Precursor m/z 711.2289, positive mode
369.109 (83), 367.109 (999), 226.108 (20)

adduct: [2M+Na]+
neutral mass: 344.1195
formula: C18H20N2O3S
instrument: Bruker timsTOF Pro 2
collision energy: 20/40/60 eV combined
ccs: 251.8
